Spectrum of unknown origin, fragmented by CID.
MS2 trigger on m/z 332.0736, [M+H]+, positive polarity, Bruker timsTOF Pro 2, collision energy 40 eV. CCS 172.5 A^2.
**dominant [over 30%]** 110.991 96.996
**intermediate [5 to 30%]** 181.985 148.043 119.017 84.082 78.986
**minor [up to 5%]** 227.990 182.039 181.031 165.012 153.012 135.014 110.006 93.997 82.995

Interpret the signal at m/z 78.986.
CH3O2S+
Product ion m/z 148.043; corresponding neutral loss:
C7H8N2O2S
Chemical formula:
C12H17N3O4S2
Functional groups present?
methoxy, sulfonamide, thiophene
Give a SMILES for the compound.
CCC(CS(=O)(=O)NCc1noc(-c2cccs2)n1)OC
